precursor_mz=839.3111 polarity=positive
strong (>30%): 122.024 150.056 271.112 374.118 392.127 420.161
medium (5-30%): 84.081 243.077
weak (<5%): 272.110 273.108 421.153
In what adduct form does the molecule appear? [2M+H]+. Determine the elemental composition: C20H25N3O5S. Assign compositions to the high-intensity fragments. 243.077 C13H11N2O3+, 150.056 C8H8NO2+, 122.024 C6H4NO2+, 84.081 C5H10N+. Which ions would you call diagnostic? 84.081 = tetrahydropyridinium (piperidine type). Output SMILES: C1CCN(S(=O)(=O)c2cc(NC(=O)c3cccnc3OCC)ccc2OC)CC1. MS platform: Bruker timsTOF Pro 2. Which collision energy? 60 eV. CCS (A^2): 278.2.
